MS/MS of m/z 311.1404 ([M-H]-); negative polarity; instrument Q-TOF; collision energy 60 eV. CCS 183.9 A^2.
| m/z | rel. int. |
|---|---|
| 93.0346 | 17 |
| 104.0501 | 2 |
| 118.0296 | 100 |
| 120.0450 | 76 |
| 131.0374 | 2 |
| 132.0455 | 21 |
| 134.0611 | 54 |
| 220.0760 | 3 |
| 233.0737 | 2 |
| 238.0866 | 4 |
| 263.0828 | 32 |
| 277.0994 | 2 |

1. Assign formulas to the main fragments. 263.0828 C16H11N2O2-; 134.0611 C8H8NO-; 132.0455 C8H6NO-; 120.0450 C7H6NO-; 118.0296 C7H4NO-
2. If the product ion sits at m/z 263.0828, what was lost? C2H8O
3. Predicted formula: C18H20N2O3
4. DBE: 10
5. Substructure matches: amide; methoxy; benzene ring; pyridine
6. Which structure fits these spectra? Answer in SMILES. COc1ccc(CN(C)C(=O)c2cc3c([nH]c2=O)CCC3)cc1
